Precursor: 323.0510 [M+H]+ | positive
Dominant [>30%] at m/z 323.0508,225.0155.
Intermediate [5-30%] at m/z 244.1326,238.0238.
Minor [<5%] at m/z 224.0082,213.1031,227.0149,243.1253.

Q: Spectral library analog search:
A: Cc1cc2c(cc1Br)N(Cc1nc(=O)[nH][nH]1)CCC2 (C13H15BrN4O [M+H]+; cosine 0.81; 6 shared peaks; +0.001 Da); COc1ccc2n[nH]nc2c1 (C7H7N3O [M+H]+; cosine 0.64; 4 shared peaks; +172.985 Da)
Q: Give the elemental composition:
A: C13H15BrN4O
Q: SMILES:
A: O=c1nc(CN2CCCCc3cc(Br)ccc32)[nH][nH]1
Q: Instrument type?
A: Bruker timsTOF Pro 2
Q: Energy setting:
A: 20 eV
Q: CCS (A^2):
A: 165.5
